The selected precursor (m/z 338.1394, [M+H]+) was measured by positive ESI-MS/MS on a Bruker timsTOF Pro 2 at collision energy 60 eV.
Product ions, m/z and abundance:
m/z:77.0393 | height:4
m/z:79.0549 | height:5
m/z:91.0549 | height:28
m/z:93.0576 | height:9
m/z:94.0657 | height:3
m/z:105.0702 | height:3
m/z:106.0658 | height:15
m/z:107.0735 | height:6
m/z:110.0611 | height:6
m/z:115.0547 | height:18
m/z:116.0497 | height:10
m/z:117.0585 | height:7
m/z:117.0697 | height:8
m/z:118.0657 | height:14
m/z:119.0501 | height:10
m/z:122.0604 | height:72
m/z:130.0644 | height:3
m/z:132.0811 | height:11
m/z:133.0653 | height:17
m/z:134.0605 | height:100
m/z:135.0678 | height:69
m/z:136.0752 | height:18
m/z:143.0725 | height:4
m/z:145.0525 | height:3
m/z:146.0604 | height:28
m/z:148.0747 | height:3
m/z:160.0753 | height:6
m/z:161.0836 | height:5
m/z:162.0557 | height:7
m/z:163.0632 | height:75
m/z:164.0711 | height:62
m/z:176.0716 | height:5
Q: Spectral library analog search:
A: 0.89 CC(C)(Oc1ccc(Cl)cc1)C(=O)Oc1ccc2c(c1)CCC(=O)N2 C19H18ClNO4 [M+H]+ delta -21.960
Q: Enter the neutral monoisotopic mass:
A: 337.1314
Q: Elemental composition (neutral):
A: C20H19NO4
Q: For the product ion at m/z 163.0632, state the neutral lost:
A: C11H11O2
Q: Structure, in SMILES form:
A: O=C1CCc2cc(OC(=O)COc3ccc4c(c3)CCC4)ccc2N1
